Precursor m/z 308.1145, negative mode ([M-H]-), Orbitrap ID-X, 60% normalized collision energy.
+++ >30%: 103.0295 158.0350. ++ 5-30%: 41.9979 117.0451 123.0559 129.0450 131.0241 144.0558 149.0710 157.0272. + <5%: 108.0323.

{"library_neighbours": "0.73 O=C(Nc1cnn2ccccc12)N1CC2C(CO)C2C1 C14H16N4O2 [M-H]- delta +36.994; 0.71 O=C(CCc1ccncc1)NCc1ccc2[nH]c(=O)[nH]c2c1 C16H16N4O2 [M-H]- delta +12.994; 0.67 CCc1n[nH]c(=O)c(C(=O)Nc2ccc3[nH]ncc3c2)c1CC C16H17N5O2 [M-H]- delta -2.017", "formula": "C16H15N5O2", "smiles": "C1CN(c2ccnc(OC)c2)C(=O)CN1c1ccc(C#N)cn1"}
